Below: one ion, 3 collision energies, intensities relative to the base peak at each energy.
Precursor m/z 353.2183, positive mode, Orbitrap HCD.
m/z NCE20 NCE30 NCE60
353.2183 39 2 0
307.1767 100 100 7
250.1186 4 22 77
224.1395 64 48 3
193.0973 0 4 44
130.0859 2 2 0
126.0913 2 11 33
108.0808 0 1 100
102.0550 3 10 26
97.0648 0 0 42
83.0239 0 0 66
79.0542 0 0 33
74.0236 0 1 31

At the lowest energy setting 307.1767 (C15H23N4O3+) is the base peak; at the highest, 108.0808 (C7H10N+) is.
{"adduct": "[M+H]+", "fragments": "307.1767 C15H23N4O3+, 250.1186 C12H16N3O3+, 224.1395 C11H18N3O2+, 193.0973 C10H13N2O2+, 126.0913 C7H12NO+, 108.0808 C7H10N+, 102.0550 C4H8NO2+, 97.0648 C6H9O+", "formula": "C17H28N4O4", "class": "Organoheterocyclic compounds > Pyrrolidines", "smiles": "CCOCCCNC(=O)N1CC(c2nc(C)no2)C2(CCOCC2)C1"}
